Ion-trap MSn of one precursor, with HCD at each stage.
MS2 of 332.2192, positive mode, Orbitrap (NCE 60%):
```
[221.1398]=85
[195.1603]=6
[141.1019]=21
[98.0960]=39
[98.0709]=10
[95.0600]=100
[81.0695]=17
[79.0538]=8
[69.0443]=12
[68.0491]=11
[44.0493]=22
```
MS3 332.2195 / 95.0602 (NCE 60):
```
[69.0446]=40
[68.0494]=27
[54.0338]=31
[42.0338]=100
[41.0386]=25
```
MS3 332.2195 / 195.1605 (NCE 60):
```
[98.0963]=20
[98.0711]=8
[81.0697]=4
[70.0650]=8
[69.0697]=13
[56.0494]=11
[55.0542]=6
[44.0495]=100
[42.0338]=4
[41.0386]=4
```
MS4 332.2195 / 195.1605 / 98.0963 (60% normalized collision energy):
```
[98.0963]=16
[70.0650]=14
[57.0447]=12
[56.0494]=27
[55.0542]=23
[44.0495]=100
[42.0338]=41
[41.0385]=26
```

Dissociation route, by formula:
C16H26N7O+, minus C11H19N5O gives C5H7N2+
C16H26N7O+, minus C6H7N3O gives C10H19N4+, minus C4H7N3 gives C6H12N+
Which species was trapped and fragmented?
[M+H]+
Give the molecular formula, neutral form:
C16H25N7O
What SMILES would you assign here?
Cc1nc(C)n(CC2CCCN(C(=O)NC(C)c3cn[nH]c3)C2)n1
